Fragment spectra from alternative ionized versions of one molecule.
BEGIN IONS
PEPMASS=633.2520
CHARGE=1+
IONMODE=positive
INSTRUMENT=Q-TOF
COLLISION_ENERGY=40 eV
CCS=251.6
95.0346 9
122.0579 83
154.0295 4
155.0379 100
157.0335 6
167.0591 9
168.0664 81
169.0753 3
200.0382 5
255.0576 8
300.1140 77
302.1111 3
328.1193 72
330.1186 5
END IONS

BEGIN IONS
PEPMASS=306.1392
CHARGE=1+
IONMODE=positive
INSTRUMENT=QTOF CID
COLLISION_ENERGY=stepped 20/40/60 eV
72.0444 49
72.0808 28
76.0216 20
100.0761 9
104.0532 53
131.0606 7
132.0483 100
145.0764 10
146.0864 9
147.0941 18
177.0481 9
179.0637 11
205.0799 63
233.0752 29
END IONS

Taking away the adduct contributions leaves 305.1314 from 633.2520 as [2M+Na]+; 305.1319 from 306.1392 as [M+H]+.
Formula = C14H19N5OS
Fragments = from the [M+H]+ precursor, 132.0483 C5H10NOS+, 104.0532 C4H10NS+, 100.0761 C5H10NO+, 72.0808 C4H10N+, 72.0444 C3H6NO+
Smiles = O=C(C(C)Sc1nnnn1-c1ccc(C)cc1C)N(C)C
Name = 2-{[1-(2,4-dimethylphenyl)-1H-1,2,3,4-tetrazol-5-yl]sulfanyl}-N,N-dimethylpropanamide
